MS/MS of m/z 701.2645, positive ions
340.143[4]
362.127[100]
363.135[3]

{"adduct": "[2M+Na]+", "formula": "C19H18FN3O2", "precursor_ion": "C38H36F2N6NaO4+", "instrument": "Bruker timsTOF Pro 2", "collision_energy": "40 eV", "ccs": "258.7"}
